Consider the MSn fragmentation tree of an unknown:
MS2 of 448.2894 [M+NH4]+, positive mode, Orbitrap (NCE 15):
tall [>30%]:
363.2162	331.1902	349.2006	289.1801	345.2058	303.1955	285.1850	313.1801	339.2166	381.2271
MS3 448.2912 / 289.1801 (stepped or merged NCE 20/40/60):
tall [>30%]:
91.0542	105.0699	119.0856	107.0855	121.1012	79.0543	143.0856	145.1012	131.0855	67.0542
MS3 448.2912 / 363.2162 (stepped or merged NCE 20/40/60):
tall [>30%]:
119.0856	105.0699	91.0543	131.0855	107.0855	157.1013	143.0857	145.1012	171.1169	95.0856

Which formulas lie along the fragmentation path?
C22H42NO8+, minus C4H17NO5 gives C18H25O3+
C22H42NO8+, minus CH11NO3 gives C21H31O5+
1. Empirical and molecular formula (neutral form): C22H38O8
2. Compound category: Organic oxygen compounds > Organooxygen compounds > Carbohydrates and carbohydrate conjugates
3. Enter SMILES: OC1C(O)CC2C(C)(CCC3(O)C(OC)OC(OC)C3O)C(C)CCC2(C)C12CO2
